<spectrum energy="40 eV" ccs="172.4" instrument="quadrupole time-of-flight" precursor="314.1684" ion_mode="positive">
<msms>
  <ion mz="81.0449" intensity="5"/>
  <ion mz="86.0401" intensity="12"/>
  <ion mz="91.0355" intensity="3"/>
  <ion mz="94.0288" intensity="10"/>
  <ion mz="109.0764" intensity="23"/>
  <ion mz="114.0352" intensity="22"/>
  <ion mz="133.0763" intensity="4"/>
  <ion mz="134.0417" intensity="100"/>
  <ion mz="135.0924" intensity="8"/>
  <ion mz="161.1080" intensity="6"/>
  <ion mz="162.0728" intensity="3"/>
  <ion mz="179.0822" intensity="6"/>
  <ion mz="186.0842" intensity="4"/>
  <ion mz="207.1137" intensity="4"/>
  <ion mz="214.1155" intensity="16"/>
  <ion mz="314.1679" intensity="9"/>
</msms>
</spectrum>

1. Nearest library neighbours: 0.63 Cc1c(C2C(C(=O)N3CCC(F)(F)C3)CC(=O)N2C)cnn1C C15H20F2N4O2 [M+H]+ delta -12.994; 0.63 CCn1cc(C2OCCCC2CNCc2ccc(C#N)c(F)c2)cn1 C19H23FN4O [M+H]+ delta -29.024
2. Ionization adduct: [M+H]+
3. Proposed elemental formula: C15H21F2N3O2
4. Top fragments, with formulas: 214.1155 C10H14F2N3+; 134.0417 C5H6F2NO+; 114.0352 C5H5FNO+; 109.0764 C6H9N2+; 86.0401 C4H5FN+
5. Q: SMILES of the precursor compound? CCn1cc(C2OCCCC2C(=O)N2CCC(F)(F)C2)cn1
